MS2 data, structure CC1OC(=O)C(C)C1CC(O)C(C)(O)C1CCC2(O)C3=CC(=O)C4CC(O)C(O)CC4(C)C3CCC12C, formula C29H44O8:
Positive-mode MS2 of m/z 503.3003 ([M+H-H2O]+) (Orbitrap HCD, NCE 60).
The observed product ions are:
peak	m/z	intensity	Annotation
1	81.0694	26	C6H9+
2	83.0490	27	C5H7O+
3	93.0695	48	C7H9+
4	109.0642	48	C7H9O+
5	111.0800	62	C7H11O+
6	131.0852	31	C10H11+
7	139.0751	39	C8H11O2+
8	145.1008	55	C11H13+
9	173.0959	38	C12H13O+
10	197.1324	27	C15H17+
11	225.1266	48	C16H17O+
12	237.1633	35
13	265.1584	42	C19H21O+
14	283.1691	91	C19H23O2+
15	301.1800	100	C19H25O3+
